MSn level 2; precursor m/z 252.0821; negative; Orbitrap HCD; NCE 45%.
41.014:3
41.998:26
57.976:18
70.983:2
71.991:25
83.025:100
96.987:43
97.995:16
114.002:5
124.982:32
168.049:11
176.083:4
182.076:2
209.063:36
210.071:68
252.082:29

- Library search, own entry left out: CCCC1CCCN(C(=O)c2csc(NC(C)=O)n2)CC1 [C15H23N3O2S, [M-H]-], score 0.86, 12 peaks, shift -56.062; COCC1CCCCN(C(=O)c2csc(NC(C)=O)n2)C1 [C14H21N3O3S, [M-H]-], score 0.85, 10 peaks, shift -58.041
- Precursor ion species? [M-H]-
- Neutral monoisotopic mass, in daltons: 253.0885
- Which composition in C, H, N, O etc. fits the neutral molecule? C11H15N3O2S
- Fragmentation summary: 210.071 C9H12N3OS-, 124.982 C4HN2OS-, 97.995 C3H2N2S-, 96.987 C3HN2S-, 41.998 CNO-
- Substructures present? amide, piperidine, thiazole
- Structure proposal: CC(=O)Nc1nc(C(=O)N2CCCCC2)cs1
